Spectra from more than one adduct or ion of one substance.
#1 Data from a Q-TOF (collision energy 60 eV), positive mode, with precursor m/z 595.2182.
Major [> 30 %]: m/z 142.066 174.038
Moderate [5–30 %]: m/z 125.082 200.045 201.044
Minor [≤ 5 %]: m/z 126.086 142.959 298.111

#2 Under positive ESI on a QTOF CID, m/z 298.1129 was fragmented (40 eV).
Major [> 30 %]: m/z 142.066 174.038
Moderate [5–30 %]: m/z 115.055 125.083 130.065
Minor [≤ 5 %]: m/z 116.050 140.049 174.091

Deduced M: 297.1055 from 595.2182 as [2M+H]+, 297.1056 from 298.1129 as [M+H]+.
Which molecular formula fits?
C15H15N5S
Peak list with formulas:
from the [M+H]+ precursor, 174.038 C10H8NS+; 142.066 C10H8N+; 130.065 C9H8N+; 125.083 C5H9N4+
SMILES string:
c1ccc2ncc(CSc3nnc(N)n3C3CC3)cc2c1
